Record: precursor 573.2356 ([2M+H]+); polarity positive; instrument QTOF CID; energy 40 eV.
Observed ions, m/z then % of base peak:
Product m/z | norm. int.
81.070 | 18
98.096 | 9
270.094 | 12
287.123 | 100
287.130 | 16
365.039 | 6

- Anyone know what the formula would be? C13H19FN2O2S
- What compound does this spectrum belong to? N-[2-(aminomethyl)cyclopentyl]-3-fluoro-2-methylbenzene-1-sulfonamide
- SMILES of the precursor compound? Cc1c(F)cccc1S(=O)(=O)NC1CCCC1CN
